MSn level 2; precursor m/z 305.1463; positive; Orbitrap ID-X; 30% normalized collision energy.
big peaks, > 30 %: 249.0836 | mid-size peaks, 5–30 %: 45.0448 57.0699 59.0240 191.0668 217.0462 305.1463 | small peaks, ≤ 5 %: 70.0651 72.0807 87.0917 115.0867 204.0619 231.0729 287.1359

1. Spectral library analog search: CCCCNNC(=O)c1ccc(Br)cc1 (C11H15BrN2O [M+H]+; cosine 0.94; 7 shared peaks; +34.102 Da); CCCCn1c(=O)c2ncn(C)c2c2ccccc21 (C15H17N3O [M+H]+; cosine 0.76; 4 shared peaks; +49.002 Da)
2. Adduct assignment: [M+H]+
3. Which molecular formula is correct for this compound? C17H18F2N2O
4. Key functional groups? amide; benzene ring; aryl fluoride
5. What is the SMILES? c1cc(C(=O)NNCCCC)ccc1-c1cccc(F)c1F
